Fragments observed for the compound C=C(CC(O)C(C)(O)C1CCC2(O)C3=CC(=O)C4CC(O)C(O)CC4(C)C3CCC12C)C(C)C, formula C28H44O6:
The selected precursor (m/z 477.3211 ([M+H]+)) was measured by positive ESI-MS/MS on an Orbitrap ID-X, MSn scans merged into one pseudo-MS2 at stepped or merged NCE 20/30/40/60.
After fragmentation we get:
BEGIN PEAKS
55.0540 37
93.0695 49
95.0851 58
105.0696 35
107.0851 45
111.0801 42
121.1008 47
128.0619 38
131.0851 39
145.1008 78
173.0957 39
179.1426 35
219.1378 67
311.2007 35
329.2112 34
357.2055 74
371.2210 37
441.2990 34
459.3103 48
477.3209 100
END PEAKS
